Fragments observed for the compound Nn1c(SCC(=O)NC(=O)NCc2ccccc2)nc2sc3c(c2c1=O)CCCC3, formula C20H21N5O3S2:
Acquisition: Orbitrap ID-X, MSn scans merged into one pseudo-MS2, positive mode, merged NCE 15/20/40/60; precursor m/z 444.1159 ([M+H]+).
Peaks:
m/z 91.054; height 11
m/z 150.037; height 6
m/z 161.005; height 5
m/z 178.032; height 8
m/z 180.048; height 6
m/z 191.981; height 7
m/z 192.048; height 32
m/z 196.042; height 10
m/z 220.012; height 8
m/z 220.043; height 5
m/z 222.004; height 35
m/z 237.015; height 11
m/z 239.031; height 51
m/z 266.041; height 9
m/z 294.036; height 100
m/z 337.042; height 6
